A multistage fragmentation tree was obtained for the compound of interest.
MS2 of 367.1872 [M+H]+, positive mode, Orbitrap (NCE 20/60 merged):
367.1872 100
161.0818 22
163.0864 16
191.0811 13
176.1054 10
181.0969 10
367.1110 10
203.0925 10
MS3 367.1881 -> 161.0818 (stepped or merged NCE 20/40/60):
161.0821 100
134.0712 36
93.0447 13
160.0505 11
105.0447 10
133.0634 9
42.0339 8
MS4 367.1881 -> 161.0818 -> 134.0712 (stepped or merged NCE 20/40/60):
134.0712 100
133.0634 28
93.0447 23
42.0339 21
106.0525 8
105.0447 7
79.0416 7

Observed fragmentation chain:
C19H23N6O2+ -(C11H14N2O2)-> C8H9N4+ -(CHN)-> C7H8N3+
1. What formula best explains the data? C19H22N6O2
2. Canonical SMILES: CN(C)c1nc2ccc(NC(=O)c3cncc(N4CCOCC4)c3)cc2[nH]1
